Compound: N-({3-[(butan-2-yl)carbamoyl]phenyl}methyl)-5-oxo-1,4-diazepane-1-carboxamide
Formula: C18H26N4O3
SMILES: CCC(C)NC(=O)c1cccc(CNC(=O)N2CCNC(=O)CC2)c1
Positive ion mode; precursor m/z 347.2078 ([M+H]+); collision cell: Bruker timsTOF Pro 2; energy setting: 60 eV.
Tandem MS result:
tall: 86.0606	89.0389	91.0545	99.0558	119.0494	160.0407 | medium: 73.0766	98.0604	106.0653	107.0499	132.0447	134.0605	135.0446	203.0817 | short: 77.0389	79.0546	116.0494	118.0417	133.0762	177.0666
